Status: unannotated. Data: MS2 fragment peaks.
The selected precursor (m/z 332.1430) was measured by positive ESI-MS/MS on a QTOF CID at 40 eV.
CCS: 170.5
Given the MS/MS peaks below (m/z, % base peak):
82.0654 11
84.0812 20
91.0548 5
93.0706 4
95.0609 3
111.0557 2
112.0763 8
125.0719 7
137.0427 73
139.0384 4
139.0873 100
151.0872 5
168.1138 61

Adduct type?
[M+H]+
State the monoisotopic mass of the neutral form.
331.1354
Fragmentation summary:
168.1138 C8H14N3O+, 139.0873 C7H11N2O+, 137.0427 C8H9S+
State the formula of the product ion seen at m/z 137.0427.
C8H9S+
Which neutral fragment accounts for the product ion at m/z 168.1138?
C9H8OS
Assigned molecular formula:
C17H21N3O2S
Q: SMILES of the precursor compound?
Cc1ccc(SCC(=O)N2CCCC(c3nc(C)no3)C2)cc1
Title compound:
1-[3-(3-methyl-1,2,4-oxadiazol-5-yl)piperidin-1-yl]-2-[(4-methylphenyl)sulfanyl]ethan-1-one
